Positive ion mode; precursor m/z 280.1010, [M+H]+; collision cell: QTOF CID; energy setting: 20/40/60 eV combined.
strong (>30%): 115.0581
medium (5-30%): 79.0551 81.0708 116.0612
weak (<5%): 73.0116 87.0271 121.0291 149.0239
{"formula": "C14H17NO3S", "smiles": "CC1(CNC(=O)c2cccc(C(=O)O)c2)CCCS1", "name": "3-{[(2-methylthiolan-2-yl)methyl]carbamoyl}benzoic acid"}
